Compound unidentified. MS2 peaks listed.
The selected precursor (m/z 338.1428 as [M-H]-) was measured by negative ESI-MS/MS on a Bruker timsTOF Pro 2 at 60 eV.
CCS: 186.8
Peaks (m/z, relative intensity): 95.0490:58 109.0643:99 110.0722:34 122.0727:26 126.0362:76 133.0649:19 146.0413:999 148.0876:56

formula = C18H18FN5O
smiles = CCc1nc2n(n1)CC(NC(=O)c1cnc3ccc(F)cc3c1)CC2
